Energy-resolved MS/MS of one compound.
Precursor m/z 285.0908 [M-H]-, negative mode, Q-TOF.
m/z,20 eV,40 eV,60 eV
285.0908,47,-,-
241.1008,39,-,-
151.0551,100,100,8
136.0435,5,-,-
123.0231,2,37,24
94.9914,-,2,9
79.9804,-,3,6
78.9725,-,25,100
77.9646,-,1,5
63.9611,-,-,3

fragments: 241.1008 C11H17N2O2S-; 123.0231 C2H7N2O2S-; 78.9725 HNO2S-
formula: C12H18N2O4S
smiles: CCN(CC)S(=O)(=O)NCc1ccc(C(=O)O)cc1
